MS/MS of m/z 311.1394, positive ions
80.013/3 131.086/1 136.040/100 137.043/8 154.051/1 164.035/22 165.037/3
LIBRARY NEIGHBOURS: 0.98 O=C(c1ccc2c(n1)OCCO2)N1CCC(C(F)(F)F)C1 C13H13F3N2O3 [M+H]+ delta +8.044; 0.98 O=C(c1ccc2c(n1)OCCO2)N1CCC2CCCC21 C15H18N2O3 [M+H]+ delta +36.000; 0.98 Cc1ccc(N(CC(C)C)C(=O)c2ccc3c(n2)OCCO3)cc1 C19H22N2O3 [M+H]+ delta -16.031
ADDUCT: [M+H]+
FORMULA: C18H18N2O3
FRAGMENTS: 164.035 C8H6NO3+; 136.040 C7H6NO2+
SMILES: O=C(c1ccc2c(n1)OCCO2)N1CCC(c2ccccc2)C1
INSTRUMENT: Bruker timsTOF Pro 2
COLLISION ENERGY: 40 eV
CCS: 173.1
